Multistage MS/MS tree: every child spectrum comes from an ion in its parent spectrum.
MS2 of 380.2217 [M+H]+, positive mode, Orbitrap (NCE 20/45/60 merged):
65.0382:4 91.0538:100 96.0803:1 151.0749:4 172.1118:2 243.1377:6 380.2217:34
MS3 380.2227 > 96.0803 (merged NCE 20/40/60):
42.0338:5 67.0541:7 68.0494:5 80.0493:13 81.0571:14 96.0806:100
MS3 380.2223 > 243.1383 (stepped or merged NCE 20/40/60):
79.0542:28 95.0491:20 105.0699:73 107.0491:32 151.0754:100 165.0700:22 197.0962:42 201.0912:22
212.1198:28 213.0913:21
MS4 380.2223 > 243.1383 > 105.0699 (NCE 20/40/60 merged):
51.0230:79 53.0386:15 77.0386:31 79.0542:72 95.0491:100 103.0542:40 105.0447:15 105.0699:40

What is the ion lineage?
C24H30NO3+ -(C18H20O3)-> C6H10N+
C24H30NO3+ -(C8H11NO)-> C16H19O2+ -(C8H10O2)-> C8H9+
Anyone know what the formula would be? C24H29NO3
Class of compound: Benzylpiperidines
Give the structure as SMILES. C1CN(Cc2ccccc2)CCC1CC1Cc2cc(OC)c(OC)cc2C1=O
What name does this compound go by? donepezil
